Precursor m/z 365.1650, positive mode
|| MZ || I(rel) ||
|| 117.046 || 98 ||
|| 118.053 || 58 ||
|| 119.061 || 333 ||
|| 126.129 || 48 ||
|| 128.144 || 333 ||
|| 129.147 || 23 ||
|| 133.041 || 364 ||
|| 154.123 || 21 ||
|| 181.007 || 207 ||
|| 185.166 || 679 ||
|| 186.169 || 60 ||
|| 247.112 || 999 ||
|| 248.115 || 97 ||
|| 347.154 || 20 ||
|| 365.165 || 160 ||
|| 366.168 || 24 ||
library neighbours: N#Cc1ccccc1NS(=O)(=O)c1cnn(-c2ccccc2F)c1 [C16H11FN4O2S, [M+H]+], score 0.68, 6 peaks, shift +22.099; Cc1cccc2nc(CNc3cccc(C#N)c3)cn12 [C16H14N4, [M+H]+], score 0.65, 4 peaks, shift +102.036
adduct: [M+H]+
candidate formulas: C17H24N4O3S (+2.2 ppm), C9H23ClF2N8O3 (+7.6 ppm), C21H26ClFO2 (-7.7 ppm), C12H28ClF2N4O2P (-8.0 ppm), C22H24N2OS (-8.8 ppm); 76 CHNOPSFCl formulas within 10 ppm
formula: C17H24N4O3S
groups: amide; sulfonamide; pyridine; piperidine
smiles: CCCC1CCCN(C(=O)CNS(=O)(=O)c2c[nH]c3ncccc23)C1
instrument: Bruker timsTOF Pro 2
collision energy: 20/40/60 eV combined
ccs: 189.7
